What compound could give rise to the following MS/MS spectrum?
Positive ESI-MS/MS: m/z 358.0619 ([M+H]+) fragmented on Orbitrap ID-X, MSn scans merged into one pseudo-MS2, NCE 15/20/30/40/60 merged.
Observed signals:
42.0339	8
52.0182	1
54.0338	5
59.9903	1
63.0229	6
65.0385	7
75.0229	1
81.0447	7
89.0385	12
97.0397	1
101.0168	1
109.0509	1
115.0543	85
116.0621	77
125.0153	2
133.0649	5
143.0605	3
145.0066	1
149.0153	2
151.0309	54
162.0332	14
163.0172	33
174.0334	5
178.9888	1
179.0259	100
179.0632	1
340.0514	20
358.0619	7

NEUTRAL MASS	357.0550
PRECURSOR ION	C14H17ClN3O4S+
FRAGMENTS	340.0514 C14H15ClN3O3S+; 179.0259 C10H8ClO+; 162.0332 C4H8N3O2S+; 151.0309 C9H8Cl+; 116.0621 C9H8+; 115.0543 C9H7+; 89.0385 C7H5+; 42.0339 C2H4N+
NEUTRAL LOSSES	H2O (water) to 340.0514
FORMULA	C14H16ClN3O4S
RDBE	8
GROUPS	carboxylic acid, sulfonamide, benzene ring, imidazole, aryl chloride
SMILES	Cn1cnc(S(=O)(=O)NCC(Cc2ccccc2Cl)C(=O)O)c1
